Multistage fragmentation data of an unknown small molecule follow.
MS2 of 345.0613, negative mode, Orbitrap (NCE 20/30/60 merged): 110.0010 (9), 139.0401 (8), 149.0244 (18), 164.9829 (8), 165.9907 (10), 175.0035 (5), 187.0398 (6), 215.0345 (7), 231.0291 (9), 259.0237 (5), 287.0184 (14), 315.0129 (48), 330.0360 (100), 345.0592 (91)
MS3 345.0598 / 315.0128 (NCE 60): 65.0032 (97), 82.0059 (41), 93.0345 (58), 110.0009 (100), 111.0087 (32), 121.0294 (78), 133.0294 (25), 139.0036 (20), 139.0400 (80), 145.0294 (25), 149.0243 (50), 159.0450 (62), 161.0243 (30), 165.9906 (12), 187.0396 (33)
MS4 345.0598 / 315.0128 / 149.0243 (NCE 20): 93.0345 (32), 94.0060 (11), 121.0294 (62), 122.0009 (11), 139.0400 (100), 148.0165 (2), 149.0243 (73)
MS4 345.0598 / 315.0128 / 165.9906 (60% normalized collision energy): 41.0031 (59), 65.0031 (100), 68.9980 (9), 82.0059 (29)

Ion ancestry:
C17H13O8-, minus C2H6 gives C15H7O8-
1. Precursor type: [M-H]-
2. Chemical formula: C17H14O8
3. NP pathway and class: Shikimates and Phenylpropanoids; Flavonoids
4. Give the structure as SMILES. COc1c(O)cc2oc(-c3ccc(O)c(O)c3)c(OC)c(=O)c2c1O
5. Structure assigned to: Axillarin
